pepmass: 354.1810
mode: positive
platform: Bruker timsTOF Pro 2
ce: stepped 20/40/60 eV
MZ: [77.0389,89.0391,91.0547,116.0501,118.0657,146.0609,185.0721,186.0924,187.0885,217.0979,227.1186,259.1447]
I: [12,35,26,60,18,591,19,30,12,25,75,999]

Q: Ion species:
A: [M+H]+
Q: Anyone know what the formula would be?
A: C20H23N3O3
Q: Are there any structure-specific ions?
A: 91.0547 = benzyl/tropylium
Q: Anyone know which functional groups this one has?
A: methoxy, tertiary amine, nitrile, benzene ring, pyridine, pyrrolidine
Q: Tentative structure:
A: COc1cc(CN2CC(OC)CC2COc2cccnc2)ccc1C#N
Q: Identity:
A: 2-methoxy-4-{[(2S,4R)-4-methoxy-2-[(pyridin-3-yloxy)methyl]pyrrolidin-1-yl]methyl}benzonitrile
